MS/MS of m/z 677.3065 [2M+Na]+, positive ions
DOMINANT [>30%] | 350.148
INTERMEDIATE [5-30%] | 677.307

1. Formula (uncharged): C18H21N3O3
2. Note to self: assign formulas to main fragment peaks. 350.148 C18H21N3NaO3+
3. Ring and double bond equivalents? 10
4. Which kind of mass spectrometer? Bruker timsTOF Pro 2
5. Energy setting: 20 eV
6. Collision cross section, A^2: 251.4
